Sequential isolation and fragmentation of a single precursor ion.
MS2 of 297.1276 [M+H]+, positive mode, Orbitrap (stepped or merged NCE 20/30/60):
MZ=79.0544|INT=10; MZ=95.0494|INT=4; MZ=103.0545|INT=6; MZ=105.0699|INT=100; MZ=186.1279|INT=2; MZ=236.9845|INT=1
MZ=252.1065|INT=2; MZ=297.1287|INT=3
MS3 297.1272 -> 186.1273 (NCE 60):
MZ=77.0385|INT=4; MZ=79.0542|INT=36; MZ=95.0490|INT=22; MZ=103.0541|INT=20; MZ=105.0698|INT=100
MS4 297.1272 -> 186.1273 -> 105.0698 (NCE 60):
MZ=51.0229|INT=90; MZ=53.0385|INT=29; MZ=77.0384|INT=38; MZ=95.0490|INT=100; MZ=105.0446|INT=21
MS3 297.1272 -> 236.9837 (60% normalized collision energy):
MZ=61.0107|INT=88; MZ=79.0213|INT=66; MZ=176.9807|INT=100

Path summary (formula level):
C14H21N2O3S+ -(CH5NO3S)-> C13H16N+ -(C5H7N)-> C8H9+
Empirical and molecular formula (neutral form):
C14H20N2O3S
Best-matching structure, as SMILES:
Cc1cccc(CNC2(C(N)=O)CCS(=O)(=O)CC2)c1
